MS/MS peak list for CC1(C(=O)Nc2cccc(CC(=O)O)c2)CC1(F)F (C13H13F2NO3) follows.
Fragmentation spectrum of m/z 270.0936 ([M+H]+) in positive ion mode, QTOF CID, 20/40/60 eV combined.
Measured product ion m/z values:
77.040=0.04
128.060=0.04
129.071=0.03
130.066=0.06
131.075=0.07
146.059=0.04
146.097=0.07
156.082=0.06
157.089=0.04
159.067=0.03
161.066=0.07
174.093=0.07
176.088=0.05
202.087=0.04
222.093=0.05
224.089=1.00
Ion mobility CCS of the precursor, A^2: 156.5
